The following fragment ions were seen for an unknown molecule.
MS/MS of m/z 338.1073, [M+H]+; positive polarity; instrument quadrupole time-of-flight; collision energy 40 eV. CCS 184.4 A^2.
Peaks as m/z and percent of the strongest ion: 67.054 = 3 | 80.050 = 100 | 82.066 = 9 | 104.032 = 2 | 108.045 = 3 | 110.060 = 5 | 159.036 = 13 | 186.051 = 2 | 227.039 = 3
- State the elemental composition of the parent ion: C14H14F2N5O3+
- Fragment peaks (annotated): 110.060 C6H8NO+; 108.045 C6H6NO+; 82.066 C5H8N+
- How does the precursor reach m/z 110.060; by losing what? C8H6F2N4O2
- Determine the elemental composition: C14H13F2N5O3
- Which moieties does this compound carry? nitrile
- Which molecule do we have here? 4-{3-[5-(2,2-difluoroethoxy)pyrazin-2-yl]-1,2,4-oxadiazol-5-yl}oxane-4-carbonitrile
- Structure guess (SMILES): N#CC1(c2nc(-c3cnc(OCC(F)F)cn3)no2)CCOCC1
